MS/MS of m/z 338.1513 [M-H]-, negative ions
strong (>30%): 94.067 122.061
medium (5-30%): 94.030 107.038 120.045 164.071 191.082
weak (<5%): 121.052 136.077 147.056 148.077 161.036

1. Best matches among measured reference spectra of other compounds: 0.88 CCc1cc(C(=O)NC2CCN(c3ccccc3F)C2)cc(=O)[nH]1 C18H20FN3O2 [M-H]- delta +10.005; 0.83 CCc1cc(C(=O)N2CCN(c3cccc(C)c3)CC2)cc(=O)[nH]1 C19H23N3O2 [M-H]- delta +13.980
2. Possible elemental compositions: C19H21N3O3 (+0.8 ppm), C13H23F2N3O5 (-5.9 ppm), C16H25N3O3S (-9.1 ppm), C7H18F5N9O (+9.2 ppm); 45 CHNOPSFCl formulas within 10 ppm
3. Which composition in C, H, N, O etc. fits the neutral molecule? C19H21N3O3
4. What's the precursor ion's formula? C19H20N3O3-
5. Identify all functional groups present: amide, benzene ring, pyridine, piperazine
6. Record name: 4-(4-benzoylpiperazine-1-carbonyl)-6-ethyl-1,2-dihydropyridin-2-one
7. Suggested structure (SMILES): O=C(c1ccccc1)N1CCN(C(=O)c2cc(CC)[nH]c(=O)c2)CC1
8. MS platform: Bruker timsTOF Pro 2
9. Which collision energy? 60 eV
10. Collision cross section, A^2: 194.2
